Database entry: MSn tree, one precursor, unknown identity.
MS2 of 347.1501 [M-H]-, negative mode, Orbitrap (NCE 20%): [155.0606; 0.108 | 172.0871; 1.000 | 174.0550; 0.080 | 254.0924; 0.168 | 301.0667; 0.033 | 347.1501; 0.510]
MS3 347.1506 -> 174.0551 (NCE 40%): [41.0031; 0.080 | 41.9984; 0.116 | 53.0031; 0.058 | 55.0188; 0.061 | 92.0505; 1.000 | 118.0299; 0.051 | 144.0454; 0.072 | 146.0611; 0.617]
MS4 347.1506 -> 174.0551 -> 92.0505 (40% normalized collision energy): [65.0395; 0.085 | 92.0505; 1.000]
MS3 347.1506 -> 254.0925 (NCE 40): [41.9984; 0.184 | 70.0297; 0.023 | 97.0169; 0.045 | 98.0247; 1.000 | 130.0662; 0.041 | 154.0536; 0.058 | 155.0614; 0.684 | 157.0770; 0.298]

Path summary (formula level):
C20H19N4O2- -(C10H11N3)-> C10H8NO2- -(C4H2O2)-> C6H6N-
C20H19N4O2- -(C6H7N)-> C14H12N3O2-
FORMULA	C20H20N4O2
SMILES	Cc1[nH]c2ccccc2c1C=NNC(=O)CCC(=O)Nc1ccccc1
